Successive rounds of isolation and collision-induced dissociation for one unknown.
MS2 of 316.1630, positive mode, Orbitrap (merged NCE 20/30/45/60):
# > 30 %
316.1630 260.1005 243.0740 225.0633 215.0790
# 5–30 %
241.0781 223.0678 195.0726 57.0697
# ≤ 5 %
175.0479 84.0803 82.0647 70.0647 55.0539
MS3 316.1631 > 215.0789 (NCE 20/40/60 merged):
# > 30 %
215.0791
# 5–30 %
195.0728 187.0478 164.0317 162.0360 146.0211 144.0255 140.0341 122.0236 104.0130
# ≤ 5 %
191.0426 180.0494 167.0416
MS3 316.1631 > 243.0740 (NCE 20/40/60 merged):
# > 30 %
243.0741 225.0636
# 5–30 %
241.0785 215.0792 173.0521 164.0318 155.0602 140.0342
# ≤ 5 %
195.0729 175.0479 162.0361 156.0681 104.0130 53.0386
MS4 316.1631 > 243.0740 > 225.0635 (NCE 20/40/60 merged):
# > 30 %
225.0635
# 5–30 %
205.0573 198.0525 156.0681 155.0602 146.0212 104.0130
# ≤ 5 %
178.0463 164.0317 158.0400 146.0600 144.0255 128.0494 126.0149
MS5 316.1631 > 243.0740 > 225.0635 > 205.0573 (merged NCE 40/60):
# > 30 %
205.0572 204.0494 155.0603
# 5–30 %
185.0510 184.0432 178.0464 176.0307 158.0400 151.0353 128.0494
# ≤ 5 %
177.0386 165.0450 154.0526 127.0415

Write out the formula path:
C15H21F3N3O+ -(C5H11NO)-> C10H10F3N2+
C15H21F3N3O+ -(C4H11N)-> C11H10F3N2O+ -(H2O)-> C11H8F3N2+ -(FH)-> C11H7F2N2+
What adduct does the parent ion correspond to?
[M+H]+
Deduce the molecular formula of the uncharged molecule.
C15H20F3N3O
Tentative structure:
CC(C)(C)NC(=O)C1CCN(c2cccc(C(F)(F)F)n2)C1
